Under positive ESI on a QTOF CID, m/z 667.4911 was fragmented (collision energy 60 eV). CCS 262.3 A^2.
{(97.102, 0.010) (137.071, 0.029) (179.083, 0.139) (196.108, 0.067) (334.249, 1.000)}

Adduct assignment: [2M+H]+
Molecule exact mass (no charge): 333.2416
Deduce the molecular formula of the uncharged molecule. C19H31N3O2
Suggested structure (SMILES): Cc1nc(=O)[nH]c(C)c1CCC(=O)NC(C)C(C)C1CCCCC1
Give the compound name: N-(3-cyclohexylbutan-2-yl)-3-(4,6-dimethyl-2-oxo-1,2-dihydropyrimidin-5-yl)propanamide
